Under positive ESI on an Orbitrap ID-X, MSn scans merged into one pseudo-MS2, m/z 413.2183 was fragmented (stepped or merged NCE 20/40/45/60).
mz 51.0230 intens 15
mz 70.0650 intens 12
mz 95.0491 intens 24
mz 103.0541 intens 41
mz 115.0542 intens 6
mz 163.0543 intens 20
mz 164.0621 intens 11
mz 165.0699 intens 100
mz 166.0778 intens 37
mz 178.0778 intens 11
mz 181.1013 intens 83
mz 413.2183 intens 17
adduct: [M+H]+
formula: C22H28N4O4
fragments: 181.1013 C14H13+; 166.0778 C13H10+; 165.0699 C13H9+; 103.0541 C8H7+; 51.0230 C4H3+
class: Diphenylmethanes
smiles: NC(N)=NCCCC(NC(=O)COCC(c1ccccc1)c1ccccc1)C(=O)O
